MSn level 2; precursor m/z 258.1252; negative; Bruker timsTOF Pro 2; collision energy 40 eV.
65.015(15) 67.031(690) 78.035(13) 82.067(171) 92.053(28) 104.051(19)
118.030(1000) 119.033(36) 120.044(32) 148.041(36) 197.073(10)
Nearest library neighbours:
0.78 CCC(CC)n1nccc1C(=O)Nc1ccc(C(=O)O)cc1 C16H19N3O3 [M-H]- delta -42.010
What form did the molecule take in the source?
[M-H]-
Monoisotopic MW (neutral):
259.1321
From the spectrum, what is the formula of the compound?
C14H17N3O2
Structural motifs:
amide, alcohol, benzene ring, pyrazole
Best-matching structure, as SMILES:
CC(C)n1nccc1C(=O)Nc1ccc(CO)cc1
